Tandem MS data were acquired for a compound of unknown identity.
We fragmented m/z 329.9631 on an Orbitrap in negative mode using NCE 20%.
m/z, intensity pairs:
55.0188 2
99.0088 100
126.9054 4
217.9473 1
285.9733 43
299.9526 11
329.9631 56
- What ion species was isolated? [M-H]-
- Assign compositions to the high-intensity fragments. 299.9526 C10H7INO2-; 285.9733 C10H9INO-; 99.0088 C4H3O3-
- Formula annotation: C11H10INO3
- Calculate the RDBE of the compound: 7
- Structure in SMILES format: O=C(O)C1CC(=O)N(c2ccc(I)cc2)C1
